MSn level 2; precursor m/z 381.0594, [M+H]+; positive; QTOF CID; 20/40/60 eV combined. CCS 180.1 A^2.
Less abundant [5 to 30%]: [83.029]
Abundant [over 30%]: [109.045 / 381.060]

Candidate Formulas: C16H14ClFN4O2S (+2.9 ppm), C19H13ClN4OS (+6.0 ppm), C14H18FO7PS (+6.9 ppm), C13H10ClFN8O3 (-7.2 ppm); 193 CHNOPSFCl formulas within 10 ppm
Formula: C16H14ClFN4O2S
Fragments: 109.045 C7H6F+
Diagnostic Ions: 109.045 = fluorobenzyl
Groups: sulfonamide; benzene ring; aryl fluoride; aryl chloride
Smiles: Cc1c(NS(=O)(=O)c2ccccc2Cl)nnn1Cc1ccccc1F
